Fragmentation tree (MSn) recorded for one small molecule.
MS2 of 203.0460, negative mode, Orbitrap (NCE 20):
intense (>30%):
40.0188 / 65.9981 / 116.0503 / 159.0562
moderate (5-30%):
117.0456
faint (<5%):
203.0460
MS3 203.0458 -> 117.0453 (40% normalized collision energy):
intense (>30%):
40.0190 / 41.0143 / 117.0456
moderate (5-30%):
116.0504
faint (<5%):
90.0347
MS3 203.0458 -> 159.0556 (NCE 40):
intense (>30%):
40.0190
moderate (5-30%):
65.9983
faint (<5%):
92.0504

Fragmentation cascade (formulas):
C10H7N2O3- -(CO2)-> C9H7N2O-
What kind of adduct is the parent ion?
[M-H]-
Which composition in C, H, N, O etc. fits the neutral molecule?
C10H8N2O3
Predicted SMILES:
O=C(O)c1cc(=O)n(-c2ccccc2)[nH]1
